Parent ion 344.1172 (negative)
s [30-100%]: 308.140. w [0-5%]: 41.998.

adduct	[M+Cl]-
candidate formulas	C18H19N3O2 (+0.2 ppm), C10H21ClFN7O (-0.7 ppm), C13H19F4N3O (+4.4 ppm); 13 CHNOPSFCl formulas within 5 ppm
formula	C18H19N3O2
groups	amide; benzene ring; pyridine; piperidine
smiles	O=C(Nc1cccc(C(=O)N2CCCCC2)c1)c1ccncc1
instrument	Orbitrap ID-X
collision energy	stepped or merged NCE 15/20/60
